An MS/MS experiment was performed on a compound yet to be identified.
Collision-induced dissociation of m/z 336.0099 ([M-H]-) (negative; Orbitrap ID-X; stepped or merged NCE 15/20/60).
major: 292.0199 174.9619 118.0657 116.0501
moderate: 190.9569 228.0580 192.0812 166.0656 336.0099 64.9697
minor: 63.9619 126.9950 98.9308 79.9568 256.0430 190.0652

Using [M-H]-, the arithmetic 336.0099 + 1.0073 gives 337.0172 Da for M.
5 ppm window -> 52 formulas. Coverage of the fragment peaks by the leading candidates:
C12H14F2NO2PS2 0.0 ppm, 92%
C14H12NO5PS -0.6 ppm, 99%
C15H12ClNO4S -1.1 ppm, 100%
C10H9F2N3O6S -2.5 ppm, 87%
On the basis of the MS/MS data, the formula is C15H12ClNO4S (-1.1 ppm; 10 rings and double bonds).
Observed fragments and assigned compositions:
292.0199 C14H11ClNO2S-, loss of carbon dioxide (CO2)
174.9619 C6H4ClO2S-, loss of C9H7NO2
118.0657 C8H8N-, loss of C7H3ClO4S
116.0501 C8H6N-, loss of C7H5ClO4S
64.9697 HO2S-, loss of C15H10ClNO2
63.9619 O2S-, loss of C15H11ClNO2
Each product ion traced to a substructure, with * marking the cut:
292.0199 *c1cccc2c1N(S(=O)(=O)c1ccccc1Cl)CC2
174.9619 *S(=O)(=O)c1ccccc1Cl
118.0657 *c1cccc2c1N(*)CC2
116.0501 *c1cccc2c1N(*)CC2
Structure: c12cccc(C(=O)O)c1N(S(=O)(=O)c1ccccc1Cl)CC2 (C15H12ClNO4S).
